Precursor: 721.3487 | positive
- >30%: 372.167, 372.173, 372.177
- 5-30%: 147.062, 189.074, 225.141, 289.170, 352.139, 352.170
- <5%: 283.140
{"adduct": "[2M+Na]+", "formula": "C18H24FN3O3", "instrument": "Bruker timsTOF Pro 2", "collision_energy": "60 eV", "ccs": "256.4"}
